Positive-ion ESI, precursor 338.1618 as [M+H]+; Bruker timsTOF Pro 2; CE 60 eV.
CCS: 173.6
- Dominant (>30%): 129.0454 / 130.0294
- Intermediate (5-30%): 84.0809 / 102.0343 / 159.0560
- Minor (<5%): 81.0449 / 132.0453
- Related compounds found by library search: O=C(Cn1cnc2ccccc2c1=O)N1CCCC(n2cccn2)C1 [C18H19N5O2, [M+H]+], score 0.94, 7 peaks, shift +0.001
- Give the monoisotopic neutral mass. 337.1539
- Formulas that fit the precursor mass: C18H19N5O2 (+1.9 ppm), C17H24ClN3O2 (-3.5 ppm), C12H24ClN5O4 (+8.4 ppm); 38 CHNOPSFCl formulas within 10 ppm
- Deduce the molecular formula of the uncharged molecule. C18H19N5O2
- Structural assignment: O=C(Cn1cnc2ccccc2c1=O)N1CCCC1Cn1cccn1
